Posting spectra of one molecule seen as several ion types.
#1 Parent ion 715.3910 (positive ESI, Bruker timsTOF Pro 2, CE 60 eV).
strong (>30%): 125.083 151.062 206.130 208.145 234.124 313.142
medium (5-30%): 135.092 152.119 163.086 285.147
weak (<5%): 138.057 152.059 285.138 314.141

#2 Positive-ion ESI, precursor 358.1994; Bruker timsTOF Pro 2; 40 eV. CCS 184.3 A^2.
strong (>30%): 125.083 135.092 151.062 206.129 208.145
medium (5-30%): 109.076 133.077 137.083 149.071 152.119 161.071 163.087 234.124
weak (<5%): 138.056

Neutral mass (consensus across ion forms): 357.1919 from 715.3910 as [2M+H]+, 357.1921 from 358.1994 as [M+H]+
1. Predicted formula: C17H23N7O2
2. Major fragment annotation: from the [M+H]+ precursor, 208.145 C11H18N3O+; 206.129 C11H16N3O+; 151.062 C6H7N4O+; 135.092 C8H11N2+; 125.083 C5H9N4+
3. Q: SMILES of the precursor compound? CCN1C(=O)CC(C(=O)Nc2nncn2C2CC2)C1c1cnn(C)c1C
